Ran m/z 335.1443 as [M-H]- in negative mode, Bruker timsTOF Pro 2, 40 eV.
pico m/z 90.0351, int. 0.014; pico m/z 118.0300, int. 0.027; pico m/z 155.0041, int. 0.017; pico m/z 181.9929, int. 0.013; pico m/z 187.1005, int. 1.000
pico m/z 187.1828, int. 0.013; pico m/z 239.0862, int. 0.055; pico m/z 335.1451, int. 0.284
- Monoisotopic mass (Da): 336.1508
- Elemental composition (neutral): C17H24N2O3S
- Fragment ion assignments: 239.0862 C11H15N2O2S-, 187.1005 C12H13NO-
- Neutral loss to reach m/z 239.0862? C6H8O
- Proposed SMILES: C1CCCN(S(=O)(=O)c2cccc(NC(=O)C3CCCC3)c2)C1
